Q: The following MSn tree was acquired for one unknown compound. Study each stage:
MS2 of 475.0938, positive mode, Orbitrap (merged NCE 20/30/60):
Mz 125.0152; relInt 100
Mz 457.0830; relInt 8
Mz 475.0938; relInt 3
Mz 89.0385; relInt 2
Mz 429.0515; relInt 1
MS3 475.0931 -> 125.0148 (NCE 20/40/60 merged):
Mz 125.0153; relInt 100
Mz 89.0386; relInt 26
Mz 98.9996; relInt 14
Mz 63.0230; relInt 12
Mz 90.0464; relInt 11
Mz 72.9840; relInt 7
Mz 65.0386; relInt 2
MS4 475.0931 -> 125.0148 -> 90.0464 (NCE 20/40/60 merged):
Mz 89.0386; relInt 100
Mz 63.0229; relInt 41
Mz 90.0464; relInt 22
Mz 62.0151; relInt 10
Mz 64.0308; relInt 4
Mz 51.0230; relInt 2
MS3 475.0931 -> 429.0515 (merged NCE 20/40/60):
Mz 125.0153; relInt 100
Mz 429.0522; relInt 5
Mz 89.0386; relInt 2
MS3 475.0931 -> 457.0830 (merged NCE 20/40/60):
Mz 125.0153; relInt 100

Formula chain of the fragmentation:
C22H21Cl2N4O4+ -(C15H15ClN4O4)-> C7H6Cl+ -(Cl)-> C7H6+
C22H21Cl2N4O4+ -(C2H6O)-> C20H15Cl2N4O3+
C22H21Cl2N4O4+ -(H2O)-> C22H19Cl2N4O3+
Question: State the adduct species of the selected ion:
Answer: [M+H]+
Question: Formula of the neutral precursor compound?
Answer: C22H20Cl2N4O4
Question: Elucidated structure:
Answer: c1cc(Cl)ccc1Cn1c(Oc2cccc(Cl)c2)nc2c1c(=O)n(CCCO)c(=O)n2C
